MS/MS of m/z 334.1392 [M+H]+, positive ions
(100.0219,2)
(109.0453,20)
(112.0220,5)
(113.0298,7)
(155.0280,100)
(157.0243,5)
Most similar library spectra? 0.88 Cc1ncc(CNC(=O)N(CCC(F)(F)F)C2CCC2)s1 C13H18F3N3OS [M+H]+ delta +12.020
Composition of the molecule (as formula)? C17H20FN3OS
Detected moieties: urea, benzene ring, thiazole, aryl fluoride
Compound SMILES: Cc1ncc(CNC(=O)N(Cc2ccccc2F)C2CCC2)s1
Which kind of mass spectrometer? Bruker timsTOF Pro 2
Collision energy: 40 eV
CCS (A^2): 180.9
